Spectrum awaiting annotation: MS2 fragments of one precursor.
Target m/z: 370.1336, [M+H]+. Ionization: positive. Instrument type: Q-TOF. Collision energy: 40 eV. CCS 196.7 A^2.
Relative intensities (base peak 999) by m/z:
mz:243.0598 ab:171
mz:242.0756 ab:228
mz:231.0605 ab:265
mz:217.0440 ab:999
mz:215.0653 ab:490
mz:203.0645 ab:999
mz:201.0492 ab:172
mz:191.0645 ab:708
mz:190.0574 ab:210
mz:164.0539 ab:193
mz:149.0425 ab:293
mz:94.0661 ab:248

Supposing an [M+H]+ ion, M works out to 370.1336 - 1.0073 = 369.1263 Da.
10 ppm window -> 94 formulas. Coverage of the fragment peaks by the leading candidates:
C12H18F3N5O5 +0.9 ppm, 94%
C18H19N5O2S +1.0 ppm, 100%
C15H20FN5O3S -2.1 ppm, 100%
C13H20ClN9S +3.3 ppm, 100%
C16H24N3O3PS -3.5 ppm, 100%
Tie-break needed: C18H19N5O2S = C13H20ClN9S on fragment coverage. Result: C18H19N5O2S (+1.0 ppm, RDBE 12).
The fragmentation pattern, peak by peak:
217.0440 C11H9N2OS+, loss of C7H11N3O
201.0492 C11H9N2S+, loss of C7H11N3O2
191.0645 C10H11N2S+, loss of C8H9N3O2
Cleaved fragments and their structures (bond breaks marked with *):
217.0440 *C(=O)Nc1nc(-c2ccc(C)cc2)cs1
191.0645 *Nc1nc(-c2ccc(C)cc2)cs1
Record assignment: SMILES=Cc1ccc(-c2csc(NC(=O)c3cn(CC4(C)COC4)nn3)n2)cc1; formula=C18H19N5O2S
